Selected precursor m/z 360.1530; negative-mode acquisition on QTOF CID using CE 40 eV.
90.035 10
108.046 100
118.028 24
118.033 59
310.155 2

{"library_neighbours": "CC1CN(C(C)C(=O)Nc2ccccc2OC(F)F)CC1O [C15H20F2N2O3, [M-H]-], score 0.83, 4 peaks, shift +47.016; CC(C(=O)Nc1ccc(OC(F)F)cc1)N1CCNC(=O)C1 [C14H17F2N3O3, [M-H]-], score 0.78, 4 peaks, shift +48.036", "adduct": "[M-H]-", "formula": "C19H21F2N3O2", "precursor_ion": "C19H20F2N3O2-", "fragments": "118.028 C7H4NO-, 108.046 C6H6NO-, 90.035 C6H4N-", "smiles": "O=C(CN1CCN(c2ccccc2)CC1)Nc1ccccc1OC(F)F", "name": "N-[2-(difluoromethoxy)phenyl]-2-(4-phenylpiperazin-1-yl)acetamide"}
